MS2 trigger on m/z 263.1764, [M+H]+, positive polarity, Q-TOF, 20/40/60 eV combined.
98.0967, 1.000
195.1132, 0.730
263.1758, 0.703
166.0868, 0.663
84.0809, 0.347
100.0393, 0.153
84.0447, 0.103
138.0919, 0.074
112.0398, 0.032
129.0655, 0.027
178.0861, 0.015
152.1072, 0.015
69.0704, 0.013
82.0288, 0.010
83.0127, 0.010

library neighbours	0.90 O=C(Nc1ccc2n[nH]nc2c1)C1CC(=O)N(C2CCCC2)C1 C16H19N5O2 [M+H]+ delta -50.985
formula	C15H22N2O2
groups	amide, lactam
smiles	O=C(C1CC(=O)N(C2CCCC2)C1)N1CC2(CC2)C1
